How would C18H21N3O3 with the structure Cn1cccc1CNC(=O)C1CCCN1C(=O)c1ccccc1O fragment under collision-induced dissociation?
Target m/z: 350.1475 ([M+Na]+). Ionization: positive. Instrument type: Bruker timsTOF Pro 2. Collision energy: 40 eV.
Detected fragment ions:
98.060 46 C5H8NO+
112.075 78 C6H10NO+
116.050 65 C8H6N+
131.061 34 C8H7N2+
201.104 47
216.113 32 C12H14N3O+
270.124 999 C15H16N3O2+
Ion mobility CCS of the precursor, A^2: 174.4
